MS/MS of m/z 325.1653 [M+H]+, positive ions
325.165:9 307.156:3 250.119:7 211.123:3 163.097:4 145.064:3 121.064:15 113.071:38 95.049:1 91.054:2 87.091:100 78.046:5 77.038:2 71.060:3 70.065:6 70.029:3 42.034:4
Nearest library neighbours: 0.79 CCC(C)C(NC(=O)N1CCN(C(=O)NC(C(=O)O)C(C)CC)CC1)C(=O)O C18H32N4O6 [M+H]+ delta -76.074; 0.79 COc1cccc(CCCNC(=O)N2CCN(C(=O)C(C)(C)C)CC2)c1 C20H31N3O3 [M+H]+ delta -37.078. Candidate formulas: C18H28OS2 (-0.4 ppm), C14H25FO7 (-1.3 ppm), C18H20N4O2 (-1.9 ppm), C10H22ClFN8O (-2.7 ppm), C11H20N10S (-4.0 ppm); 19 CHNOPSFCl formulas within 5 ppm. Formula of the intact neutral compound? C18H20N4O2. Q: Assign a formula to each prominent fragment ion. 113.071 C5H9N2O+; 87.091 C4H11N2+; 78.046 C6H6+; 70.065 C4H8N+; 42.034 C2H4N+. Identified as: 1,4-Piperazinedicarboxanilide. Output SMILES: C1CN(C(=O)Nc2ccccc2)CCN1C(=O)Nc1ccccc1. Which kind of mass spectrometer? Orbitrap ID-X, MSn scans merged into one pseudo-MS2. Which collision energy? NCE 20/30/40/60 merged.
